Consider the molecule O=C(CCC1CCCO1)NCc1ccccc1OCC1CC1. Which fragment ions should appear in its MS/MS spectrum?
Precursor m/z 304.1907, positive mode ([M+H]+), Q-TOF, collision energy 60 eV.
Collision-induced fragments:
strong (>30%): 77.039 [C6H5+] 79.055 [C6H7+] 85.029 [C4H5O2+] 91.055 [C7H7+] 105.071 [C8H9+] 107.050 [C7H7O+]
medium (5-30%): 65.039 [C5H5+] 81.070 [C6H9+] 103.055 [C8H7+] 115.055 [C9H7+] 119.050 [C8H7O+] 121.066 [C8H9O+] 127.055 [C10H7+] 127.076 [C7H11O2+] 128.062 [C10H8+] 131.050 [C9H7O+] 132.058 [C9H8O+] 133.066 [C9H9O+] 145.066 [C10H9O+] 146.073 [C10H10O+]
Collision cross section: 176.8
